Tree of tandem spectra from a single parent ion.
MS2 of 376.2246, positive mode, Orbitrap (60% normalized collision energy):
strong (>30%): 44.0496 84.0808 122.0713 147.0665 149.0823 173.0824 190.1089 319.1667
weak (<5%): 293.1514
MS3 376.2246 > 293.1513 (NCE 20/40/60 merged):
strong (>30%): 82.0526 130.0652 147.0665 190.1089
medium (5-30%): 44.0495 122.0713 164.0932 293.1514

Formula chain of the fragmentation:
C21H26N7+ -(C5H9N)-> C16H17N6+
- Precursor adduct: [M+H]+
- Formula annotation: C21H25N7
- 2D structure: Cc1cc(Nc2cc(N3CCN(C)CC3)nc(C=Cc3ccccc3)n2)n[nH]1
